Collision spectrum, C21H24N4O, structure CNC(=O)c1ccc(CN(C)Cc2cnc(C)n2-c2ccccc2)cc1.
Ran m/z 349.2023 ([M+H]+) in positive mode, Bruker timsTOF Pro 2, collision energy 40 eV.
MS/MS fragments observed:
30-100% | 148.0763 [C9H10NO+], 159.0923 [C10H11N2+], 171.0924 [C11H11N2+]
5-30% | 118.0651 [C8H8N+], 120.0813 [C8H10N+], 132.0813 [C9H10N+], 191.1183 [C11H15N2O+]
0-5% | 96.0682 [C5H8N2+], 146.0601 [C9H8NO+], 160.0764 [C10H10NO+], 349.2020 [C21H25N4O+]
